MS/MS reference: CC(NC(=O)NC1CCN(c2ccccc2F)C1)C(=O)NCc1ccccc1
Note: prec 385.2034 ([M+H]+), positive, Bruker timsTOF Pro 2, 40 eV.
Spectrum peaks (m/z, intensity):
91.0548:100 108.0814:35 122.0405:9 124.0562:3 134.0972:14 162.0722:8 164.0877:82 179.0624:10 179.1189:12 181.1143:7 207.0938:100
